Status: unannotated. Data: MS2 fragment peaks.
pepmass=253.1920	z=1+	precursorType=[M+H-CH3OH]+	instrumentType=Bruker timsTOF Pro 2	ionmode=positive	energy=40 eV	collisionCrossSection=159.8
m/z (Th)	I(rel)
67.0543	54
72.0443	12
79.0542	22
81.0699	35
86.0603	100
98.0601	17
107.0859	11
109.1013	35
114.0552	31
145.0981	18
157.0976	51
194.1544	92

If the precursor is [M+H-CH3OH]+, then M = 253.1920 + 31.0189 = 284.2109 Da.
Filtering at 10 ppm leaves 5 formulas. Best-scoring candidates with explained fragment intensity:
C15H28N2O3 +3.3 ppm, 100%
C8H25FN8O2 +8.8 ppm, 45%
C10H26F2N6O -9.4 ppm, 2%
Discriminating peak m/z 109.1013: C15H28N2O3 explains as C8H13+; C8H25FN8O2 has no candidate.
Best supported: C15H28N2O3, mass error +3.3 ppm, RDBE 3.
Candidate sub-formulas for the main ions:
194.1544 C12H20NO+, loss of C2H5NO
157.0976 C7H13N2O2+, loss of C7H12
86.0603 C4H8NO+, loss of C10H17NO
81.0699 C6H9+, loss of C8H16N2O2
67.0543 C5H7+, loss of C9H18N2O2
Matched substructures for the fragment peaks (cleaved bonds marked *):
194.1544 *C1CN(CC2(*)CCCCCC2)CCO1
157.0976 *CN1CCOC(C(=O)NC)C1
81.0699 *CCCCCC*
Everything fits C1(C(=O)NC)CN(CC2(OC)CCCCCC2)CCO1, a C15H28N2O3 molecule.
